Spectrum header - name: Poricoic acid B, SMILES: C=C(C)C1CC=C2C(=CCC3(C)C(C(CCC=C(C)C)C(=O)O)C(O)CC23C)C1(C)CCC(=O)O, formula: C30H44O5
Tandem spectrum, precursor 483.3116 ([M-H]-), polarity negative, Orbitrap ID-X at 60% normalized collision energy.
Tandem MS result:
(71.0131,34) "C3H3O2-"
(73.0288,26) "C3H5O2-"
(211.1482,53) "C16H19-"
(213.1278,20) "C15H17O-"
(409.2738,100) "C27H37O3-"
